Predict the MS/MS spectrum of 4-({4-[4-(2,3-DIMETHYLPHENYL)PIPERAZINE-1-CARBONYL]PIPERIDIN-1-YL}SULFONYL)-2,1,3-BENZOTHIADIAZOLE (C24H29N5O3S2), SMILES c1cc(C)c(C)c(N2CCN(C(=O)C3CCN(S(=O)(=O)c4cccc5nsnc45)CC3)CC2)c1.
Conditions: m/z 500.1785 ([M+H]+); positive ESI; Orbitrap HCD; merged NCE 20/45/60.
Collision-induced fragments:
**STRONG [>30%]** 191.154 [C12H19N2+], 216.974, 227.990 [C7H6N3O2S2+], 500.178 [C24H30N5O3S2+]
**MEDIUM [5-30%]** 67.054 [C5H7+], 68.049 [C4H6N+], 70.065 [C4H8N+], 82.065 [C5H8N+], 83.073 [C5H9N+], 98.060 [C5H8NO+], 110.060 [C6H8NO+], 111.068 [C6H9NO+], 133.089 [C9H11N+], 135.001 [C6H3N2S+], 148.112 [C10H14N+], 189.139 [C12H17N2+], 215.990 [C6H6N3O2S2+], 282.037 [C11H12N3O2S2+], 310.032 [C12H12N3O3S2+]
**WEAK [<5%]** 126.055
